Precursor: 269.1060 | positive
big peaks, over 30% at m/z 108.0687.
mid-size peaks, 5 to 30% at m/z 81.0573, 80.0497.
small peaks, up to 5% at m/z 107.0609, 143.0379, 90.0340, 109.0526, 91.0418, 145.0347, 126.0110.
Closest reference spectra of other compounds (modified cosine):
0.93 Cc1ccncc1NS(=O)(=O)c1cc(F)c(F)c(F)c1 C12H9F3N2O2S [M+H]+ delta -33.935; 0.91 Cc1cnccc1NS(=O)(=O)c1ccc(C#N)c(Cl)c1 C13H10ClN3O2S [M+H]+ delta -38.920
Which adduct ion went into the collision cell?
[M+H]+
Neutral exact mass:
268.0979
Formulas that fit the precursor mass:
C13H17ClN2O2 (+3.2 ppm), C11H13F5N2 (-4.3 ppm), C11H13FN4O3 (+5.8 ppm), C8H17FN4O3S (-6.8 ppm), C6H14ClFN8O (+9.0 ppm); 23 CHNOPSFCl formulas within 10 ppm
Chemical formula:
C13H17ClN2O2
Looking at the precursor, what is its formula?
C13H18ClN2O2+
Formula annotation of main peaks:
143.0379 C6H8ClN2+, 107.0609 C6H7N2+
What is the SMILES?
CCCC(=O)Nc1ccc(Cl)c(NC(=O)CC)c1
Instrument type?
Bruker timsTOF Pro 2
CE:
60 eV
Collision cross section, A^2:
161.4
